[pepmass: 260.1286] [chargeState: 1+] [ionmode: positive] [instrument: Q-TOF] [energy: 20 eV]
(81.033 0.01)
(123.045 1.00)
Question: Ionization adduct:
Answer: [M+H]+
Question: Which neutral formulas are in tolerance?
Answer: C7H19ClFN5O2 (+0.7 ppm), C8H17N7OS (-0.8 ppm), C6H19FN5O3P (+1.4 ppm), C15H17NO3 (+1.9 ppm), C10H18ClN5O (+5.2 ppm); 13 CHNOPSFCl formulas within 10 ppm
Question: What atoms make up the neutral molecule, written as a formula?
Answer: C15H17NO3
Question: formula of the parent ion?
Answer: C15H18NO3+
Question: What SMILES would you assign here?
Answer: CCOc1ccccc1NC(=O)c1cc(C)oc1C
